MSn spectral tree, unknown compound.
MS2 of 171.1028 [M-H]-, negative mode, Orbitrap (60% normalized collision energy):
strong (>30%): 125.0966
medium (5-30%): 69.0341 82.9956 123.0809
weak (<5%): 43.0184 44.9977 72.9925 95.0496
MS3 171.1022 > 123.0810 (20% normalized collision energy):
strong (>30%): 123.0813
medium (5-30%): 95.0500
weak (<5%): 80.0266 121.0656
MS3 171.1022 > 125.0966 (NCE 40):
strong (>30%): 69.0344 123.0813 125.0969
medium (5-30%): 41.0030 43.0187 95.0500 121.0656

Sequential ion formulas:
C9H15O3- -(CH4O2)-> C8H11O-
C9H15O3- -(CH2O2)-> C8H13O-
Formula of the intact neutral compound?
C9H16O3
Suggested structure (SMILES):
O=C(O)C(O)CC1CCCCC1
